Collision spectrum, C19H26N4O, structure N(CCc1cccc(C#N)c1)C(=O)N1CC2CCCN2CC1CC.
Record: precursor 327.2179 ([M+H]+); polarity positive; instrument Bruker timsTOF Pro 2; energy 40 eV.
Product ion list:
m/z;rel_int
84.0813;0.068
126.1283;0.021
138.1280;0.349
153.1391;0.062
155.1548;1.000
181.1338;0.021
